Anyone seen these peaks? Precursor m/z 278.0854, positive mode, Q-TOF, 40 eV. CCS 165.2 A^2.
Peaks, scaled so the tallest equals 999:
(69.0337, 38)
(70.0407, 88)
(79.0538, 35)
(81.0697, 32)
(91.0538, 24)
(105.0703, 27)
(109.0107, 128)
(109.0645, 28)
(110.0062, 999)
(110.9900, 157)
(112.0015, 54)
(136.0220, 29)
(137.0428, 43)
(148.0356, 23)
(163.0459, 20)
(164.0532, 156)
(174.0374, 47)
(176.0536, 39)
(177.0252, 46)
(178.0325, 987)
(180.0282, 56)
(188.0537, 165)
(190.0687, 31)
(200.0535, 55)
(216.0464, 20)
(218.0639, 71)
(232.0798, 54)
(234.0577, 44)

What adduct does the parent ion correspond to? [M+H]+. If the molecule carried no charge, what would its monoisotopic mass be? 277.0773. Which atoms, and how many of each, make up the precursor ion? C14H16NO3S+. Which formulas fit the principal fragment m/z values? 178.0325 C9H8NOS+, 164.0532 C9H10NS+, 70.0407 C4H6O+. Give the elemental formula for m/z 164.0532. C9H10NS+. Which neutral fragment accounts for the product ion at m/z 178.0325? C5H8O2. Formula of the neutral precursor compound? C14H15NO3S. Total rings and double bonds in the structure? 8. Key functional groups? ester; thiophene. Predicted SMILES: C=C(C)COC(=O)Cc1nc(-c2cccs2)oc1C.
